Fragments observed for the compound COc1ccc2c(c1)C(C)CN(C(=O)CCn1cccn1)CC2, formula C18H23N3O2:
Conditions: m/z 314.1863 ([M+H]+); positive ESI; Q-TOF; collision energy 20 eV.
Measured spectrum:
m/z (Th)	Relative (%)	Ion
123.0558	100	C6H7N2O+
192.1387	10	C12H18NO+
246.1495	93	C15H20NO2+
314.1870	31	C18H24N3O2+
